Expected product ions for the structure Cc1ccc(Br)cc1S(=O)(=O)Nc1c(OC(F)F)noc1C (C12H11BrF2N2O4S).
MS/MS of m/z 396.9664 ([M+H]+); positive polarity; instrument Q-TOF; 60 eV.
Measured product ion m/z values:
# m/z	I(rel)	Ion
89.0390	62	C7H5+
90.0467	100	C7H6+
110.0188	2	C6H6S+
168.9651	63	C7H6Br+
CCS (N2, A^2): 171.1
